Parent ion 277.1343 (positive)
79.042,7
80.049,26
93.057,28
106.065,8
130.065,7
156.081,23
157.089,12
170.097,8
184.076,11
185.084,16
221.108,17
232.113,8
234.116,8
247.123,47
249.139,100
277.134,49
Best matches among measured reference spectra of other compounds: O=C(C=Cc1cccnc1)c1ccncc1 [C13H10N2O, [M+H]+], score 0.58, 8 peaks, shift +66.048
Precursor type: [M+H]+
Possible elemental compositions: C12H21ClF4 (+0.8 ppm), C6H19F2N6O2P (-1.8 ppm), C18H16N2O (+2.8 ppm), C8H14F2N8O (+4.2 ppm); 12 CHNOPSFCl formulas within 5 ppm
What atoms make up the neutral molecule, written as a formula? C18H16N2O
Class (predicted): Organoheterocyclic compounds > Pyridines and derivatives
Deduced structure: c1cnccc1C=C1CCCC(=Cc2ccncc2)C1=O
State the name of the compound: SC66
Instrument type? Orbitrap ID-X
Which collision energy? 45% (normalized)
